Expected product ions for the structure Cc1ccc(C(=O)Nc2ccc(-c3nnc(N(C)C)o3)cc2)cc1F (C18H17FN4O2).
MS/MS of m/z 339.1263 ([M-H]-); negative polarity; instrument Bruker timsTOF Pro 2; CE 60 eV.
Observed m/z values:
HIGH, > 30 %: 89.0401 [C7H5-] 109.0463 [C7H6F-] 143.0248 [C8H3N2O-] 158.0361 [C8H4N3O-] | MID, 5–30 %: 118.0298 [C7H4NO-] 190.0659 [C14H8N-] 253.0784 | LOW, ≤ 5 %: 215.0566 [C10H7N4O2-]
CCS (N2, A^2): 189.7
